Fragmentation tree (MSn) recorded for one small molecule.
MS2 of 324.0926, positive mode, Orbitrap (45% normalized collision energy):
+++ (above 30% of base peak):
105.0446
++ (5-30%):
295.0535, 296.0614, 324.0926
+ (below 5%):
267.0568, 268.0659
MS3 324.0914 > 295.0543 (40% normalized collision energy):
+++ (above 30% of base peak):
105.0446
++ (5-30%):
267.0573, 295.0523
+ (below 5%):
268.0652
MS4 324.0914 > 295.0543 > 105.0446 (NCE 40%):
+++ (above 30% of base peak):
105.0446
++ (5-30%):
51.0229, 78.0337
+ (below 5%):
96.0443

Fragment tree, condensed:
C16H14N5OS+ -(C2H5)-> C14H9N5OS+
1. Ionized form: [M+H]+
2. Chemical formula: C16H13N5OS
3. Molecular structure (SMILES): CCOc1ccccc1-c1nn2c(-c3ccncc3)nnc2s1
